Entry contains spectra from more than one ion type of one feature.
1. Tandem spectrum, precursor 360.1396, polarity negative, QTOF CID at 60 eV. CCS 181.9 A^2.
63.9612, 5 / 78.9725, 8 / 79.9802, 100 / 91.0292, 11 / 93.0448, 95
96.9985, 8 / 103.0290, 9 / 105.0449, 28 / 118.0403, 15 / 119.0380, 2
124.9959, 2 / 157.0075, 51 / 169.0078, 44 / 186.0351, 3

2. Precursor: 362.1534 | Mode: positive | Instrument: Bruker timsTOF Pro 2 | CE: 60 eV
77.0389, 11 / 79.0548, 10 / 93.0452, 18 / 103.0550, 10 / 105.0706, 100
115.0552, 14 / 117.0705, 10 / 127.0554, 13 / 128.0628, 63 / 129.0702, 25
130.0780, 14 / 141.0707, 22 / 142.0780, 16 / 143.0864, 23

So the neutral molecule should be 361.1469 from 360.1396 as [M-H]-, 361.1461 from 362.1534 as [M+H]+.
{"formula": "C18H23N3O3S", "fragments": "from the [M+H]+ precursor, 143.0864 C11H11+; 141.0707 C11H9+; 129.0702 C10H9+; 128.0628 C10H8+; 105.0706 C8H9+", "smiles": "Cc1ccccc1C1(CNc2ncccc2S(N)(=O)=O)CCOCC1"}
